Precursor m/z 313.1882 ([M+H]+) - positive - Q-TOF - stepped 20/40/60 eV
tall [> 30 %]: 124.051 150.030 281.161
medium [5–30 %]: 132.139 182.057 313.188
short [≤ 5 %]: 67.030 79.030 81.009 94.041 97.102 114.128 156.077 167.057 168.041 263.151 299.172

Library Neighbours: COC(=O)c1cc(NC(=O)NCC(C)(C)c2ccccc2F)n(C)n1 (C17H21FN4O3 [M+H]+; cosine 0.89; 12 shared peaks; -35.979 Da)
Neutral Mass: 312.1798
Formula: C14H24N4O4
Fragments: 281.161 C13H21N4O3+; 150.030 C6H4N3O2+; 124.051 C5H6N3O+
Groups: ester; alcohol; methoxy; urea; pyrazole
Smiles: COC(=O)c1cc(NC(=O)NC(CO)CC(C)(C)C)n(C)n1
